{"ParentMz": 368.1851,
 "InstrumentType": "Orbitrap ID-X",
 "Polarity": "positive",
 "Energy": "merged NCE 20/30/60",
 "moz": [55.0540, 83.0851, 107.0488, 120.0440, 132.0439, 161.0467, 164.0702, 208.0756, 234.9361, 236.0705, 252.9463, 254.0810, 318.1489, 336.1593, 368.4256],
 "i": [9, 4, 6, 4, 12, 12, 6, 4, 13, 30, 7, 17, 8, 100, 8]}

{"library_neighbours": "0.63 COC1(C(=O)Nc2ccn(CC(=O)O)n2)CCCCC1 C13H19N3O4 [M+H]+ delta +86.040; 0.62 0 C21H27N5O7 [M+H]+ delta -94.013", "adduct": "[M+H]+", "formula": "C22H25NO4", "smiles": "COC(=O)c1ccccc1NC(=O)COc1ccc(C2CCCCC2)cc1"}
